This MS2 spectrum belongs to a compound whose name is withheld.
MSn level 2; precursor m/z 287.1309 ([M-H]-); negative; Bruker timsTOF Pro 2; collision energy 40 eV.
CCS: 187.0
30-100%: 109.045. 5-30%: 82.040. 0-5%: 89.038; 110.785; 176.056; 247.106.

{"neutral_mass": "288.1386", "formula": "C15H17FN4O", "rdbe": "9", "smiles": "Cn1nncc1C(=O)NC1(Cc2cccc(F)c2)CCC1"}
